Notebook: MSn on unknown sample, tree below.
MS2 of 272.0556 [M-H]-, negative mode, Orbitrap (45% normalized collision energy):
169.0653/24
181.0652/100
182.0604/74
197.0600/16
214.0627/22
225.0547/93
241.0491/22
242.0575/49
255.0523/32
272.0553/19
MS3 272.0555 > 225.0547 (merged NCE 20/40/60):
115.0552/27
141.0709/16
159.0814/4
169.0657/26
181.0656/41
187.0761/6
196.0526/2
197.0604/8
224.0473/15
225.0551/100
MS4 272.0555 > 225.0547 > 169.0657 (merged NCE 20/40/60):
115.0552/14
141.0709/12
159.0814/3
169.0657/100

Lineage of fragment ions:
C14H10NO5- -(HNO2)-> C14H9O3- -(C2O2)-> C12H9O-
Q: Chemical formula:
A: C14H11NO5
Q: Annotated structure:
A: Cc1ccc(C(=O)c2cc(O)c(O)c([N+](=O)[O-])c2)cc1
Q: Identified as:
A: Tolcapone
